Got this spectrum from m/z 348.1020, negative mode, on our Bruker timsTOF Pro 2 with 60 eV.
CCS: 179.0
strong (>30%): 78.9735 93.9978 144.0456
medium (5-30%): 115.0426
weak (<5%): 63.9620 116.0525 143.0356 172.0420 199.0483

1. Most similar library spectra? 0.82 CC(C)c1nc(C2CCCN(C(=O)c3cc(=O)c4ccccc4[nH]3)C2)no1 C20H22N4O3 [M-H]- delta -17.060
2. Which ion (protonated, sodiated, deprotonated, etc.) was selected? [M-H]-
3. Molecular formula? C16H19N3O4S
4. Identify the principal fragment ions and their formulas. 144.0456 C9H6NO-, 115.0426 C8H5N-, 93.9978 CH4NO2S-, 78.9735 HNO2S-
5. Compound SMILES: CS(=O)(=O)NC1CCCN(C(=O)c2cc3ccccc3[nH]c2=O)C1
